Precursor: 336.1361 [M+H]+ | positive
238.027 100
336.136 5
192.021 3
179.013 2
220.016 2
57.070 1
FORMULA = C18H22ClNO3
SMILES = CCCCCC(C)OC(=O)COc1ccc(Cl)c2cccnc12
NAME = Cloquintocet-mexyl
INSTRUMENT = Orbitrap ID-X
COLLISION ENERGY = NCE 20
